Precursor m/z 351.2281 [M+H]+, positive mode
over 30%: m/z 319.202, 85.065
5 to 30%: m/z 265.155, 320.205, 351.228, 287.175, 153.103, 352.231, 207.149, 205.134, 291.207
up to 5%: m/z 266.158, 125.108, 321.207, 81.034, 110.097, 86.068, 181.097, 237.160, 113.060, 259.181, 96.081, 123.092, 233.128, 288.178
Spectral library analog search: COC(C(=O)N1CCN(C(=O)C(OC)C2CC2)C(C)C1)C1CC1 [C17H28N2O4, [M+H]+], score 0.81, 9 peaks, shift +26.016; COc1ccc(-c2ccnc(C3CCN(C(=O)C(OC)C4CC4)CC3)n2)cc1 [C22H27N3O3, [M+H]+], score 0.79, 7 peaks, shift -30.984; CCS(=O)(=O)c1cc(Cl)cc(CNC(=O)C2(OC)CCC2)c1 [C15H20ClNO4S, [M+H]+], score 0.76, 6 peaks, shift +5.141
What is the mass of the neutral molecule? 350.2206
Provide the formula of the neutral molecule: C19H30N2O4
Parent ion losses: CH4O (methanol) to 319.202
Output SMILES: COC(C(=O)N1CC2CCCN(C(=O)C(OC)C3CC3)C2C1)C1CC1
Instrument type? Bruker timsTOF Pro 2
Which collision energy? 20/40/60 eV combined
Collision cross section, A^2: 183.9
